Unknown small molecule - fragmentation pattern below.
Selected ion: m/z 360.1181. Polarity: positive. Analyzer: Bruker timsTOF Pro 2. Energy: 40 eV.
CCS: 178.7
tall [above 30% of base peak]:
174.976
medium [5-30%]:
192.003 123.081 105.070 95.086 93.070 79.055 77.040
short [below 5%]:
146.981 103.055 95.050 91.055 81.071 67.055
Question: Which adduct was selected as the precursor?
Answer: [M+H]+
Question: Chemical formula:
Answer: C17H20ClF2NO3
Question: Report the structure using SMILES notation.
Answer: CCOC1CC(NC(=O)c2cc(F)c(Cl)cc2F)C12CCOCC2
